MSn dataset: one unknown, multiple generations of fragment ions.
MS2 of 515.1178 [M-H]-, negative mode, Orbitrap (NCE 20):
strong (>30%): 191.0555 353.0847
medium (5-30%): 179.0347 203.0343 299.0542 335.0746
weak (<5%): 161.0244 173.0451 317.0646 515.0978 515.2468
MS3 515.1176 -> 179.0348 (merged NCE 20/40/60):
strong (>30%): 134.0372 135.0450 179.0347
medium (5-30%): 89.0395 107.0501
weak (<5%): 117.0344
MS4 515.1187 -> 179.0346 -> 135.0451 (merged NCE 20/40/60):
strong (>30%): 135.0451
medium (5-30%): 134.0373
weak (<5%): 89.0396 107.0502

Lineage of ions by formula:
C25H23O12- -(C16H16O8)-> C9H7O4- -(CO2)-> C8H7O2-
{"formula": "C25H24O12", "class": "Organooxygen compounds / Alcohols and polyols", "smiles": "O=C(C=Cc1ccc(O)c(O)c1)OC1CC(OC(=O)C=Cc2ccc(O)c(O)c2)(C(=O)O)CC(O)C1O", "name": "Cynarin"}
